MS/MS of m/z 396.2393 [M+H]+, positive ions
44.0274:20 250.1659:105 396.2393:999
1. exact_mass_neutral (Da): 395.2321
2. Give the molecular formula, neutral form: C22H29N5O2
3. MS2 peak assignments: 250.1659 C12H20N5O+
4. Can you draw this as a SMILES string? CCc1cccc(CC(=O)N2CCN(c3cc(N4CCOCC4)ncn3)CC2)c1
5. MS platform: Orbitrap ID-X
6. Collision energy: NCE 20%
